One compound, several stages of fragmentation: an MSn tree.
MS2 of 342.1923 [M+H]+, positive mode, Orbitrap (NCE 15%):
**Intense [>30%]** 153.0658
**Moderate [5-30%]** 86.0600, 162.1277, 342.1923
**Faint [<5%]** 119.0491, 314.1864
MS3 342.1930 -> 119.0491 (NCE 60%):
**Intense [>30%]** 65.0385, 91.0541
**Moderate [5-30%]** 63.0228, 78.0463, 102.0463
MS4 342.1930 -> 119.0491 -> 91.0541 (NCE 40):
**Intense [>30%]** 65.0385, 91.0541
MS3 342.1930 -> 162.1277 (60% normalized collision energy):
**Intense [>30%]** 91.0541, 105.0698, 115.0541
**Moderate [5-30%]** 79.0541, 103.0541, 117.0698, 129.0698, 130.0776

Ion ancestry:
C18H24N5O2+ -(C7H8N4O2)-> C11H16N+
formula	C18H23N5O2
smiles	Cc1ccccc1C1CCN(C(=O)c2cn(CC(=O)N(C)C)nn2)C1
